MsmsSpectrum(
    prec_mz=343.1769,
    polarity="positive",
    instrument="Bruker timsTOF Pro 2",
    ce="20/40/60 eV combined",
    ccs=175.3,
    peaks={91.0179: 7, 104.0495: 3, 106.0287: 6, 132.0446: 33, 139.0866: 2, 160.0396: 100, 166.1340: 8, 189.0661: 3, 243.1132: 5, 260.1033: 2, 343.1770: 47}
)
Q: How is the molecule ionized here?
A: [M+H]+
Q: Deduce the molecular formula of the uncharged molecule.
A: C18H22N4O3
Q: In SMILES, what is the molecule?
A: Cc1nc2c(C(=O)N3CCC(N4CCCNC4=O)CC3)cccc2o1
